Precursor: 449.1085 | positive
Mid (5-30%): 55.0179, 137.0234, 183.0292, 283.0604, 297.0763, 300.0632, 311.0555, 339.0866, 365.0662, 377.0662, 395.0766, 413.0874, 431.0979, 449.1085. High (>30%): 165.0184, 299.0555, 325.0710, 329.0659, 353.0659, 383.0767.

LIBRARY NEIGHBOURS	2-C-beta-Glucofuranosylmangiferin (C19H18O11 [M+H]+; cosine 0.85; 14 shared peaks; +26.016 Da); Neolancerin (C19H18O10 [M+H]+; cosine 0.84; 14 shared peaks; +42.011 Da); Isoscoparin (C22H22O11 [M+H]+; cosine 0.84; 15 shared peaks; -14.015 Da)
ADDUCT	[M+H]+
CANDIDATE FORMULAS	C21H20O11 (+1.5 ppm), C14H18ClFN8O6 (-2.1 ppm), C17H20Cl2F2N6O2 (+4.3 ppm); 176 CHNOPSFCl formulas within 5 ppm
FORMULA	C21H20O11
FRAGMENTS	383.0767 C20H15O8+, 353.0659 C19H13O7+, 329.0659 C17H13O7+, 325.0710 C18H13O6+, 299.0555 C16H11O6+
CLASS	Phenylpropanoids and polyketides > Flavonoids > Flavonoid glycosides
NP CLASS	Shikimates and Phenylpropanoids; Flavonoids; Flavones
SMILES	O=c1cc(-c2ccc(O)c(O)c2)oc2c(C3OC(CO)C(O)C(O)C3O)c(O)cc(O)c12
NAME	Orientin
REPORTED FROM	Passiflora incarnata, Vitex polygama and others
INSTRUMENT	Orbitrap ID-X, MSn scans merged into one pseudo-MS2
COLLISION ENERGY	NCE 20/30/40/60 merged
